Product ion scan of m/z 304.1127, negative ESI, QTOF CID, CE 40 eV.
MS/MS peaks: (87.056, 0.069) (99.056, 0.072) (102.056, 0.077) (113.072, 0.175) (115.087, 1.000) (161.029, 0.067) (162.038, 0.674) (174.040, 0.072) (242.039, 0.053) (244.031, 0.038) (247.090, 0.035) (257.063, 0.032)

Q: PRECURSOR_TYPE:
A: [M-H]-
Q: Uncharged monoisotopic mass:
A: 305.1198
Q: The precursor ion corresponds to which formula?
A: C15H18N3O2S-
Q: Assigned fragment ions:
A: 162.038 C9H8NS-; 115.087 C5H11N2O-; 113.072 C5H9N2O-
Q: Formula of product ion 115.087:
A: C5H11N2O-
Q: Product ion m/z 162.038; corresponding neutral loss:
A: C6H10N2O2
Q: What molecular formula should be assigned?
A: C15H19N3O2S
Q: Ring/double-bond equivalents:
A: 8
Q: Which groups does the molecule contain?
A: amide, thiophene
Q: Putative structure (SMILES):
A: CCN(CC(=O)NC)C(=O)c1c[nH]cc1-c1ccc(C)s1
Q: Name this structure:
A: 2-{N-ethyl-1-[4-(5-methylthiophen-2-yl)-1H-pyrrol-3-yl]formamido}-N-methylacetamide
